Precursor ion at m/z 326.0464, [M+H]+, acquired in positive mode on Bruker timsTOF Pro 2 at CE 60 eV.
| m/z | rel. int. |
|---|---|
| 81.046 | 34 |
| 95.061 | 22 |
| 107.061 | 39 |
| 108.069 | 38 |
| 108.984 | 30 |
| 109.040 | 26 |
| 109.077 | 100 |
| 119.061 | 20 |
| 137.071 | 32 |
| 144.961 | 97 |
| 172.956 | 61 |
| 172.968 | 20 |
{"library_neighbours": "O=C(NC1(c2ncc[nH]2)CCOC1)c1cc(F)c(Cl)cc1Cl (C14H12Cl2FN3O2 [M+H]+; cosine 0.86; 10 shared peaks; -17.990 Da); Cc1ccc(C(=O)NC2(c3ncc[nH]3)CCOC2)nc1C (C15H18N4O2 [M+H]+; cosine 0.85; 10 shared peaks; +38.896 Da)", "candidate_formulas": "C14H13Cl2N3O2 (+2.0 ppm), C9H12FN3O7S (+3.5 ppm), C7H14F3N3O4S2 (+4.1 ppm), C7H18Cl2N3O5P (+9.3 ppm); 92 CHNOPSFCl formulas within 10 ppm", "formula": "C14H13Cl2N3O2", "fragments": "172.956 C7H3Cl2O+; 144.961 C6H3Cl2+; 137.071 C7H9N2O+; 109.077 C6H9N2+; 108.984 C6H2Cl+; 108.069 C6H8N2+; 107.061 C6H7N2+; 81.046 C4H5N2+", "rdbe": "9", "smiles": "O=C(NC1(c2ncc[nH]2)CCOC1)c1cccc(Cl)c1Cl", "name": "2,3-dichloro-N-[3-(1H-imidazol-2-yl)oxolan-3-yl]benzamide"}
